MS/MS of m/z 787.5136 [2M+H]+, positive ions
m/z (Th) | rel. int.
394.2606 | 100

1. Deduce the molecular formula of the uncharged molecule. C23H31N5O
2. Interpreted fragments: 394.2606 C23H32N5O+
3. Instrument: Bruker timsTOF Pro 2
4. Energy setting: 20 eV
5. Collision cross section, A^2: 287.9
